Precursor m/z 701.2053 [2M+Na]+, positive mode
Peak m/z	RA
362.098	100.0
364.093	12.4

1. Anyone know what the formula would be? C15H21N3O2S2
2. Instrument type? Bruker timsTOF Pro 2
3. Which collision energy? 20 eV
4. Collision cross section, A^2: 258.7
